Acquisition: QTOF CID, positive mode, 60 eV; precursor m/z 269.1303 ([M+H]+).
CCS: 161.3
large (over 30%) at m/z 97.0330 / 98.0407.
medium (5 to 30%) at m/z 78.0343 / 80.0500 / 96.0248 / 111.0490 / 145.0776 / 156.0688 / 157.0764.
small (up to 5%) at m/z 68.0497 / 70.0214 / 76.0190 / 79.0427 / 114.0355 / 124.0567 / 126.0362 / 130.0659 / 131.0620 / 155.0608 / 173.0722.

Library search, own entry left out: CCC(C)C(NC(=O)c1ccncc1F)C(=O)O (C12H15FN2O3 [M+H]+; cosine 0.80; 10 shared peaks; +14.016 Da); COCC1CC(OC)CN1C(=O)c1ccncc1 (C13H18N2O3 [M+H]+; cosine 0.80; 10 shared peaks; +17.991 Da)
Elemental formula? C13H17FN2O3
Molecular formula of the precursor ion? C13H18FN2O3+
Assign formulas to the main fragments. 157.0764 C10H9N2+; 156.0688 C7H9FN2O+; 98.0407 C5H5FN+; 97.0330 C5H4FN+; 80.0500 C5H6N+
Functional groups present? amide; methoxy; pyridine; pyrrolidine; aryl fluoride
Identify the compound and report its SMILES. n1ccc(C(=O)N2CC(OC)CC2COC)c(F)c1
